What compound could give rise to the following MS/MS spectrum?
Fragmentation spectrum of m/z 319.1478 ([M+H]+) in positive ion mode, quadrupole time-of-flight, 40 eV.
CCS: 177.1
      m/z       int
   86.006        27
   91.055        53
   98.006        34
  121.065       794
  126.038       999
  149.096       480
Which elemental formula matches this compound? C17H22N2O2S. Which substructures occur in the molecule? amide; methoxy; benzene ring; thiazole. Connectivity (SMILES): CCC(C(=O)NC(C)(C)c1nccs1)c1ccc(OC)cc1.
